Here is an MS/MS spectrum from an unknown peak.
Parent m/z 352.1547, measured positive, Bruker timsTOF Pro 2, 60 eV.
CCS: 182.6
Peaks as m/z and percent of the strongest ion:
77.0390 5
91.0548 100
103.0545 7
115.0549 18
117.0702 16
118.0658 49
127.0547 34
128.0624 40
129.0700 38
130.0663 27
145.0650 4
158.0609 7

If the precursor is [M+H]+, then M = 352.1547 - 1.0073 = 351.1474 Da.
Searched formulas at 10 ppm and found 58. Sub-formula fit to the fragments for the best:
C14H21N7O2S -0.9 ppm, 100%
C21H21NO4 +1.0 ppm, 100%
C18H22FNO5 -2.2 ppm, 100%
C22H17N5 -2.8 ppm, 100%
C16H22ClN5O2 +3.5 ppm, 100%
Coverage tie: C21H21NO4 and C22H17N5. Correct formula C21H21NO4, mass error +1.0 ppm, RDBE 12.
Product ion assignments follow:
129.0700 C10H9+, loss of C11H13NO4
128.0624 C10H8+, loss of C11H14NO4
127.0547 C10H7+, loss of C11H15NO4
118.0658 C8H8N+, loss of C13H14O4
91.0548 C7H7+, loss of C14H15NO4; benzyl/tropylium
Assigned: 2-[1-(4-phenyloxolane-3-carbonyl)-2,3-dihydro-1H-indol-3-yl]acetic acid / C21H21NO4 / O=C(O)CC1CN(C(=O)C2COCC2c2ccccc2)c2ccccc21
